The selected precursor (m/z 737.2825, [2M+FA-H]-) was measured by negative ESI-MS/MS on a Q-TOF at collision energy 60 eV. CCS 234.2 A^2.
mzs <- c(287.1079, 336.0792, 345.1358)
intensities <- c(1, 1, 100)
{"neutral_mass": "346.1430", "formula": "C20H18N4O2", "fragments": "345.1358 C20H17N4O2-", "groups": "amide; lactam; benzene ring; imidazole", "smiles": "CC1(C)C(=O)Nc2ccc(C(=O)Nc3ccc(-c4c[nH]cn4)cc3)cc21", "name": "N-[4-(1H-imidazol-4-yl)phenyl]-3,3-dimethyl-2-oxo-2,3-dihydro-1H-indole-5-carboxamide"}
